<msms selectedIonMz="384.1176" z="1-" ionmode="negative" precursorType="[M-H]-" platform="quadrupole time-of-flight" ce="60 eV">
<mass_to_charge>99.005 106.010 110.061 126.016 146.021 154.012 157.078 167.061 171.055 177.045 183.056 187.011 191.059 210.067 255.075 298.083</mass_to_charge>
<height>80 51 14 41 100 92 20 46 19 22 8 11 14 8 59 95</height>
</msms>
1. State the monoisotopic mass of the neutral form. 385.1249
2. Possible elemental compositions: C17H18F3N3O4 (-0.2 ppm), C14H26Cl2FN5S (-5.5 ppm), C15H26ClFNO5P (+7.2 ppm); 122 CHNOPSFCl formulas within 10 ppm
3. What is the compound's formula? C17H18F3N3O4
4. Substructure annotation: carboxylic acid; amide; lactam; pyridine; piperidine; trifluoromethyl
5. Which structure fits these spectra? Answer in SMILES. O=C(O)C1CC(=O)N(C2CCN(C(=O)c3ncccc3C(F)(F)F)CC2)C1
